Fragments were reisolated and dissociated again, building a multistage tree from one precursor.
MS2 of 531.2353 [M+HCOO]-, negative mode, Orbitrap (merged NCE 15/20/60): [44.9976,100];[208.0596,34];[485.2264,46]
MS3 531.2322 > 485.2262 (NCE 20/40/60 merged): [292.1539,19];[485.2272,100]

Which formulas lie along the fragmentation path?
C27H35N2O9- -(CH2O2)-> C26H33N2O7-
Determine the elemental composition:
C26H34N2O7
Compound:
N-[(3,5-DIMETHOXYPHENYL)METHYL]-4-METHYL-1-(3,4,5-TRIMETHOXYBENZOYL)PIPERIDINE-4-CARBOXAMIDE
Connectivity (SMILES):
COc1cc(CNC(=O)C2(C)CCN(C(=O)c3cc(OC)c(OC)c(OC)c3)CC2)cc(OC)c1
